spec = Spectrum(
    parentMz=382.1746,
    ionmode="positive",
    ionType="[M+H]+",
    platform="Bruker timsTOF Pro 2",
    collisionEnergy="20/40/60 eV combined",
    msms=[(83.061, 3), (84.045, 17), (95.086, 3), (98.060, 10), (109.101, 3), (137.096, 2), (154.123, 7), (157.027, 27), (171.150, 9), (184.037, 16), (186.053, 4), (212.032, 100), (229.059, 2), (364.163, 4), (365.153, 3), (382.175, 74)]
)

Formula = C19H22F3N3O2
Smiles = CC(C)(C)C1NC(=O)CCC1NC(=O)c1cc2ccc(C(F)(F)F)cc2[nH]1
Name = N-[(2S,3R)-2-tert-butyl-6-oxopiperidin-3-yl]-6-(trifluoromethyl)-1H-indole-2-carboxamide
